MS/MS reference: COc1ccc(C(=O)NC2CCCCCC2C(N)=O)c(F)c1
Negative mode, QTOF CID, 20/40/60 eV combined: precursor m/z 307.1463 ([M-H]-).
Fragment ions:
105.0337:9[C7H5O-] 110.0171:7[C6H3FO-] 125.0412:8[C7H6FO-] 181.0987:100[C9H13N2O2-] 307.1476:69[C16H20FN2O3-]
Collision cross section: 175.6
